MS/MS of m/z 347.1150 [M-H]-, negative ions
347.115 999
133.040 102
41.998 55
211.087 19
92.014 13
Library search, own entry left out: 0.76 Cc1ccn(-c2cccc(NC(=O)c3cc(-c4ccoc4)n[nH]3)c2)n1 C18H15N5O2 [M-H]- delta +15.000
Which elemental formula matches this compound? C19H16N4O3
For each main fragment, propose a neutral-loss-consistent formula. 133.040 C7H5N2O-, 41.998 CNO-
Marker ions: 41.998 = cyanate
What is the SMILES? Cc1nc(-c2cccc(NC(=O)c3cc(-c4ccco4)[nH]n3)c2)oc1C
MS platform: Orbitrap ID-X
CE: NCE 20
